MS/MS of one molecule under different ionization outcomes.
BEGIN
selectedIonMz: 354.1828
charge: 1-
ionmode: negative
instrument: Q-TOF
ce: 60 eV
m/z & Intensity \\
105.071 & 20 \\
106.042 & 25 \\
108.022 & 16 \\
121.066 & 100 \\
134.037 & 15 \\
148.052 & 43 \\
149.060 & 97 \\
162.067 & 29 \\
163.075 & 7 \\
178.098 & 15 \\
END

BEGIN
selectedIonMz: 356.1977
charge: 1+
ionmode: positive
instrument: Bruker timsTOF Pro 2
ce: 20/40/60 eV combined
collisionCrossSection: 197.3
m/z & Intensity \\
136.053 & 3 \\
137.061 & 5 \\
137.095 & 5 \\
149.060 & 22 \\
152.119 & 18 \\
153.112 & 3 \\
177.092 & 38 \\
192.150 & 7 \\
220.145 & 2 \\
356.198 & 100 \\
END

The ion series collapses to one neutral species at 355.1901 from 354.1828 as [M-H]-, 355.1904 from 356.1977 as [M+H]+.
FORMULA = C20H25N3O3
FRAGMENTS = from the [M-H]- precursor, 162.067 C8H8N3O-; 149.060 C9H9O2-; 121.066 C8H9O-; 106.042 C5H4N3-; 105.071 C8H9-
SMILES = n1cc(NC(=O)C(C)(C)c2ccc3c(c2)OCCO3)cnc1C(C)(C)C
NAME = N-(2-tert-butylpyrimidin-5-yl)-2-(2,3-dihydro-1,4-benzodioxin-6-yl)-2-methylpropanamide
